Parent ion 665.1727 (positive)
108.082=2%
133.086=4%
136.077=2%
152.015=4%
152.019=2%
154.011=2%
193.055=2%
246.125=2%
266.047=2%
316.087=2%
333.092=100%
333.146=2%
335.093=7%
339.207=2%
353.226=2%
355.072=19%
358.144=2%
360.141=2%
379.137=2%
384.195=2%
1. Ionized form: [2M+H]+
2. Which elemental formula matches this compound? C16H16N2O4S
3. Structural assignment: Cc1cc(OCC(=O)O)ccc1NC(=O)c1csc(C2CC2)n1
4. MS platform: Bruker timsTOF Pro 2
5. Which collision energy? 40 eV
6. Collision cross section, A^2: 254.3
